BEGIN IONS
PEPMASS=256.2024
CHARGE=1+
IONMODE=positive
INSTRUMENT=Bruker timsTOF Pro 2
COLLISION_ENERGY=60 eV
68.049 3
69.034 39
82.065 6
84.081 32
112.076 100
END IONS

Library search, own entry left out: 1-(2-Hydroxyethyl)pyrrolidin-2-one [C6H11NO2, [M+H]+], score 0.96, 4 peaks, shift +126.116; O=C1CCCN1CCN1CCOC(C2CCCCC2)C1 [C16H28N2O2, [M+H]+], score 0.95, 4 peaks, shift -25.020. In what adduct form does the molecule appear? [M+H]+. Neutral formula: C13H25N3O2. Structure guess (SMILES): CN(C)CC1CN(CCN2CCCC2=O)CCO1. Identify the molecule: 1-(2-{2-[(dimethylamino)methyl]morpholin-4-yl}ethyl)pyrrolidin-2-one.
